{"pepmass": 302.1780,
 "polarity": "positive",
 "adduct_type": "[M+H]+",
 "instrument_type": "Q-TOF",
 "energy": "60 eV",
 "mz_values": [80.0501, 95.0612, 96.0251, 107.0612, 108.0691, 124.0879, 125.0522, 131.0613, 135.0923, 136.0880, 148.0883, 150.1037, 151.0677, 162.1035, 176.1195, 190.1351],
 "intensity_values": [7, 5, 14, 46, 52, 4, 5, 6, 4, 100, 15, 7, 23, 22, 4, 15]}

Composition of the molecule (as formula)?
C16H20FN5
Candidate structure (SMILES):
Cc1cc(N2CCC(Nc3ncccc3F)CC2)nc(C)n1
